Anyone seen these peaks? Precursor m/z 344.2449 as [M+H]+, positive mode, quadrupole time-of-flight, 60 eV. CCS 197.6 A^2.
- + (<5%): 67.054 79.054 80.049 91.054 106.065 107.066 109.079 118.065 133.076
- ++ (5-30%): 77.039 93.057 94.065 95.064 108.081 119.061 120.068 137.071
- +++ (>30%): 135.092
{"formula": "C19H29N5O", "smiles": "CC(C)c1cc(C(=O)NC2CCCc3c2cnn3C)nn1C(C)(C)C"}
